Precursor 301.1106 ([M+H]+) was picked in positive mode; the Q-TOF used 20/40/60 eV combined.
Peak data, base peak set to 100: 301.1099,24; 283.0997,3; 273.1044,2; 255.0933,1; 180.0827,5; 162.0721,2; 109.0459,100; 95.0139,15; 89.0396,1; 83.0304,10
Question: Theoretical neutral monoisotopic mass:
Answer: 300.1023
Question: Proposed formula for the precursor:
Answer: C15H14FN4O2+
Question: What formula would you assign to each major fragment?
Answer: 109.0459 C7H6F+; 95.0139 C5H3O2+
Question: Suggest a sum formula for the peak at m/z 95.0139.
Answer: C5H3O2+
Question: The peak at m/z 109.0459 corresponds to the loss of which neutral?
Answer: C8H8N4O2
Question: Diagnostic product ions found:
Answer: 109.0459 = fluorobenzyl
Question: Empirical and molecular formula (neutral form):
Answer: C15H13FN4O2
Question: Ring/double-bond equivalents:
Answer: 11
Question: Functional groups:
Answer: amide; benzene ring; furan; aryl fluoride
Question: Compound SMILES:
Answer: Cc1c(NC(=O)c2ccoc2)nnn1Cc1ccccc1F
